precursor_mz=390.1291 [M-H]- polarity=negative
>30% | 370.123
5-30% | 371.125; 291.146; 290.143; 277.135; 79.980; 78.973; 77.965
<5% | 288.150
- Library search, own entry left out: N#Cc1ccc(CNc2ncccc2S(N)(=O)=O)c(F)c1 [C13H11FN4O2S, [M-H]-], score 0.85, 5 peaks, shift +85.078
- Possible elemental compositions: C19H22FN3O3S (-0.5 ppm), C15H26F4NO2PS (+1.5 ppm), C17H19F2N7S (-6.9 ppm); 124 CHNOPSFCl formulas within 10 ppm
- What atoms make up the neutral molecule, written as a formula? C19H22FN3O3S
- Any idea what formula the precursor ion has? C19H21FN3O3S-
- Formula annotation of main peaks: 370.123 C19H20N3O3S-; 290.143 C19H18N2O-; 79.980 H2NO2S-; 78.973 HNO2S-; 77.965 NO2S-
- In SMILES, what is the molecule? Cc1[nH]c(C(=O)N2CC3(CCCC3)c3cccc(F)c32)c(C)c1S(N)(=O)=O
- MS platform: Bruker timsTOF Pro 2
- CE: 40 eV
- Collision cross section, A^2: 205.5
